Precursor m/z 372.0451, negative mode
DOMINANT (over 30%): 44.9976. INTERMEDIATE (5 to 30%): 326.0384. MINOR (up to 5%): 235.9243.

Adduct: [M+HCOO]-
Formula: C14H18BrNO3
Name: 4-bromo-N-cyclopentyl-3,5-dimethoxybenzamide
Smiles: COc1cc(C(=O)NC2CCCC2)cc(OC)c1Br
Instrument: Orbitrap ID-X
Collision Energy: 15% (normalized)
